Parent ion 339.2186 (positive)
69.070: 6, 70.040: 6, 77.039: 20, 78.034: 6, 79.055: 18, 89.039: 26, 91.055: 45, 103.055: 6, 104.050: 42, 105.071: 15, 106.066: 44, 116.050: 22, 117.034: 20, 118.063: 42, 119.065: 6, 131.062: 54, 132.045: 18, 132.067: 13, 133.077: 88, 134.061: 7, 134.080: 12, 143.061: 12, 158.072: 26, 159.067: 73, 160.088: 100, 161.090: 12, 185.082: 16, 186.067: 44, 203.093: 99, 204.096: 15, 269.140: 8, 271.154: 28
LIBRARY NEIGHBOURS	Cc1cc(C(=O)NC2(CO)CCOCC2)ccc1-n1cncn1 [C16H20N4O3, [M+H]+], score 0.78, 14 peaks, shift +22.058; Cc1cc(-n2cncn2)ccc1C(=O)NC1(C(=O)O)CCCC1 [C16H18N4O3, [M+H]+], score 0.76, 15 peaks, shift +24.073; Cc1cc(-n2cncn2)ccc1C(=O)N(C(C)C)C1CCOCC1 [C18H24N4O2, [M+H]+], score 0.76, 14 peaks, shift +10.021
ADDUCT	[M+H]+
FORMULA	C20H26N4O
PRECURSOR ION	C20H27N4O+
SMILES	Cc1cc(C(=O)N(C2CCCC2)C2CCCC2)ccc1-n1cncn1
INSTRUMENT	Bruker timsTOF Pro 2
COLLISION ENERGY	60 eV
CCS	189.6
